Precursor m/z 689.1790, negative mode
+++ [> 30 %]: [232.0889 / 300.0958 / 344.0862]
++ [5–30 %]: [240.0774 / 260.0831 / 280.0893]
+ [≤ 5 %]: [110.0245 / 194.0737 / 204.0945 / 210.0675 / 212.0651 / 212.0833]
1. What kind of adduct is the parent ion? [2M-H]-
2. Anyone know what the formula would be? C14H14F3N3O4
3. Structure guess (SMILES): Cc1nn(C)c(C)c1C(NC(=O)c1cc(C(=O)O)co1)C(F)(F)F
4. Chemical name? 5-{[2,2,2-trifluoro-1-(1,3,5-trimethyl-1H-pyrazol-4-yl)ethyl]carbamoyl}furan-3-carboxylic acid
5. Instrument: Bruker timsTOF Pro 2
6. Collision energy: stepped 20/40/60 eV
7. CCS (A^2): 260.5
